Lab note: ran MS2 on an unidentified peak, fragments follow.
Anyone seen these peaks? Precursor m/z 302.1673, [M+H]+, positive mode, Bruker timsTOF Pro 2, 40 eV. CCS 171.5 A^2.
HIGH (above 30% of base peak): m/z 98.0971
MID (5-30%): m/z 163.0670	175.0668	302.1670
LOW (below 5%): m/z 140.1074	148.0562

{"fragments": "175.0668 C10H8FN2+; 163.0670 C9H8FN2+; 98.0971 C6H12N+", "formula": "C17H20FN3O", "rdbe": "9", "smiles": "CC(=O)N1CCC(CNc2ccnc3c(F)cccc23)CC1"}
